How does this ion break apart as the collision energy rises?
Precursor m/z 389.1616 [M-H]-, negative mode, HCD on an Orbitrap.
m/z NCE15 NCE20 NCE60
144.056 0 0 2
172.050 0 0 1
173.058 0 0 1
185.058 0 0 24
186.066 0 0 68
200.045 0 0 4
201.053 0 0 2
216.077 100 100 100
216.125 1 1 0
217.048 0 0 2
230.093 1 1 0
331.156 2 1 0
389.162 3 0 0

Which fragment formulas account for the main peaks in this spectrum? 216.077 C11H10N3O2-, 186.066 C10H8N3O-, 185.058 C10H7N3O-. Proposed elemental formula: C22H22N4O3. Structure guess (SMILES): COCc1cc(=O)n(CC(=O)Nc2ccc3c(c2)CCC3)c(-c2ccncc2)n1.
